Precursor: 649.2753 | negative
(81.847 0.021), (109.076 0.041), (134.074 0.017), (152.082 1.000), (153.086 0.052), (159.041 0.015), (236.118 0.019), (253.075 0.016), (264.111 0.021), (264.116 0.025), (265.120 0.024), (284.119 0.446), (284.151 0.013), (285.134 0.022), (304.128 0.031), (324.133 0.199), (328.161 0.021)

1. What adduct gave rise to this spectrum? [2M-H]-
2. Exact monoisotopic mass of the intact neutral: 325.1402
3. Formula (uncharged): C16H18F3N3O
4. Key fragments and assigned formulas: 324.133 C16H17F3N3O-; 152.082 C7H10N3O-; 109.076 C6H9N2-
5. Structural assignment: CCCc1cc(C(=O)NCC(c2ccccc2)C(F)(F)F)[nH]n1
6. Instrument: Bruker timsTOF Pro 2
7. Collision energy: 40 eV
8. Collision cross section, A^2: 237.8
